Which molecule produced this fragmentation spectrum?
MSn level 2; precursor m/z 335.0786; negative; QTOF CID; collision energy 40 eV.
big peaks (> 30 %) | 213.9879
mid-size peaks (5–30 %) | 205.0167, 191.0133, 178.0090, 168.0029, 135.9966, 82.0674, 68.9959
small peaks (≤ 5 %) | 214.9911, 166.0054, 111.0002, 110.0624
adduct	[M-H]-
formula	C14H16ClF3N2O2
groups	alcohol; urea; benzene ring; pyrrolidine; trifluoromethyl; aryl chloride
smiles	O=C(NC(c1ccc(Cl)cc1)C(F)(F)F)N1CCCC1CO
